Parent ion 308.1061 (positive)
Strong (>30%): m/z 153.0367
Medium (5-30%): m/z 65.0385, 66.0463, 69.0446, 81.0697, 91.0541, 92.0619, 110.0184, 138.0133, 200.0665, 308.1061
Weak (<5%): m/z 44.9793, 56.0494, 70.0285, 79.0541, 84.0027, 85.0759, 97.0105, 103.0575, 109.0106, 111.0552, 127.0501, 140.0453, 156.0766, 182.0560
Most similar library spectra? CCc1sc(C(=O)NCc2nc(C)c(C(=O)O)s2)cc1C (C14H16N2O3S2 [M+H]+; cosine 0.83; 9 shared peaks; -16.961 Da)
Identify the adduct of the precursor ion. [M+H]+
Which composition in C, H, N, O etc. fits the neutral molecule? C14H17N3O3S
Identify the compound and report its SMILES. CCc1sc(C(=O)N2CCN3C(=O)NC(=O)C3C2)cc1C
Instrument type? Orbitrap ID-X, MSn scans merged into one pseudo-MS2
Collision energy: stepped or merged NCE 20/30/40/60
